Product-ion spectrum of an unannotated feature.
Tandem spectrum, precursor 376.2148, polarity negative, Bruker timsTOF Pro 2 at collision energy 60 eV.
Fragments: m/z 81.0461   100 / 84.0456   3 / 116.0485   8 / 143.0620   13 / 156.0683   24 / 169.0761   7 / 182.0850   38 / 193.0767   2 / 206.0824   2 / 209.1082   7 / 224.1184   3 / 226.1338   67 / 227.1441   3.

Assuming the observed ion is [M-H]-, M is 376.2148 + 1.0073 = 377.2221 Da.
Even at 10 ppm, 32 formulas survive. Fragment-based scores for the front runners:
C22H27N5O +1.4 ppm, 100%
C19H28FN5O2 -1.7 ppm, 100%
C20H32N3O2P -3.0 ppm, 99%
Candidate C22H27N5O preferred (+1.4 ppm, RDBE 12); candidates such as C19H28FN5O2 achieve the same coverage only with more heteroatom kinds.
How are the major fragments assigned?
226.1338 C14H16N3-, loss of C8H10N2O
209.1082 C14H13N2-, loss of C8H13N3O
182.0850 C12H10N2-, loss of C10H16N3O
169.0761 C11H9N2-, loss of C11H17N3O
156.0683 C10H8N2-, loss of C12H18N3O
143.0620 C9H7N2-, loss of C13H19N3O
116.0485 C8H6N-, loss of C14H20N4O
84.0456 C4H6NO-, loss of C18H20N4
81.0461 C4H5N2-, loss of C18H21N3O
Annotation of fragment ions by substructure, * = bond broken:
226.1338 *N1CCCCC1c1nc(-c2ccccc2)c[nH]1
209.1082 *CCCCC(*)c1nc(-c2ccccc2)c[nH]1
182.0850 *CCC(*)c1nc(-c2ccccc2)c[nH]1
169.0761 *CC(*)c1nc(-c2ccccc2)c[nH]1
It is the C22H27N5O compound drawn as c1(C)nccn1CCCC(=O)N1CCCCC1c1nc(-c2ccccc2)c[nH]1.
